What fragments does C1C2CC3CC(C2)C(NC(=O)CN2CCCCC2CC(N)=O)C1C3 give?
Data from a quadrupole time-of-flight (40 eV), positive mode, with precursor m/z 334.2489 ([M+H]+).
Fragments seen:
275.213 | 1000 "C17H27N2O+"
135.117 | 398 "C10H15+"
96.081 | 154 "C6H10N+"
155.119 | 58 "C8H15N2O+"
